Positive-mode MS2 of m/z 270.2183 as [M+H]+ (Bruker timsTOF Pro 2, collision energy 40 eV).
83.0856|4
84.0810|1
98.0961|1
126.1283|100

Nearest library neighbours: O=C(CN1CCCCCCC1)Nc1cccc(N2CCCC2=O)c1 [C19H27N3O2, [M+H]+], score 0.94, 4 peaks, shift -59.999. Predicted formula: C14H27N3O2. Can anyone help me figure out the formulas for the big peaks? 126.1283 C8H16N+; 83.0856 C6H11+. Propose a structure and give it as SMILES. CCC1CCCN(CC(=O)N(CC)CC(=O)NC)C1.
